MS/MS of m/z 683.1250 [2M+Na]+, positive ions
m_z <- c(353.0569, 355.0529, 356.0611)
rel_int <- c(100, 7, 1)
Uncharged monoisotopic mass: 330.0674
Which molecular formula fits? C16H14N2O4S
MS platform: Bruker timsTOF Pro 2
CE: 20 eV
Collision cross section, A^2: 252.4
